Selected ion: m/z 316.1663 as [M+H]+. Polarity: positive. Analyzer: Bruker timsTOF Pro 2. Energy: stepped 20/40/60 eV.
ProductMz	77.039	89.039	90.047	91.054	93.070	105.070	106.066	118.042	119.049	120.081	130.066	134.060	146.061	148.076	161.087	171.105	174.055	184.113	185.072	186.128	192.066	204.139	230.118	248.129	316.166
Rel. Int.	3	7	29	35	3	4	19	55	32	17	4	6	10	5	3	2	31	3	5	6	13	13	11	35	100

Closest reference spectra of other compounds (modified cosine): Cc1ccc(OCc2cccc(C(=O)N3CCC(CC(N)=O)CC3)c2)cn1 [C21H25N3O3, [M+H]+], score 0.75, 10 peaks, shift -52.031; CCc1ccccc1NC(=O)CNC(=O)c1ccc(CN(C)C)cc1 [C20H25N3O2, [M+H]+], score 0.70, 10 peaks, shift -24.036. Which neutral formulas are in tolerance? C17H21N3O3 (+2.3 ppm), C11H23F2N3O5 (-4.9 ppm), C13H27ClFNO4 (-7.1 ppm); 34 CHNOPSFCl formulas within 10 ppm. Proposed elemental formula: C17H21N3O3. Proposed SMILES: CC(C)CC(NC(=O)c1ccc(Cn2ccnc2)cc1)C(=O)O.
